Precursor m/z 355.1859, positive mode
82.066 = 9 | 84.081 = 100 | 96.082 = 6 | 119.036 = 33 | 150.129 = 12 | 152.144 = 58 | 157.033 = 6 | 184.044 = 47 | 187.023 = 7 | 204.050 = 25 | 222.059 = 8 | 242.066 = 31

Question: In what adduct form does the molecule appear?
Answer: [M+H]+
Question: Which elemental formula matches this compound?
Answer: C16H21F3N6
Question: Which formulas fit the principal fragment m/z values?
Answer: 242.066 C9H7F3N5+, 184.044 C6H4F2N5+, 152.144 C10H18N+, 119.036 C5H3N4+, 84.081 C5H10N+
Question: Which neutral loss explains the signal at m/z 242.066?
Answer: C7H15N
Question: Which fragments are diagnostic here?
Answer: 84.081 = tetrahydropyridinium (piperidine type)
Question: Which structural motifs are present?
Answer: tertiary amine; piperidine; imidazole; pyrimidine; trifluoromethyl
Question: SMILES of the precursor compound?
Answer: FC(F)(F)c1nc(NC2CCN(C3CCCC3)CC2)c2nc[nH]c2n1
Question: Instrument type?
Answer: Bruker timsTOF Pro 2
Question: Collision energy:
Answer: 60 eV
Question: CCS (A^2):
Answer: 174.9
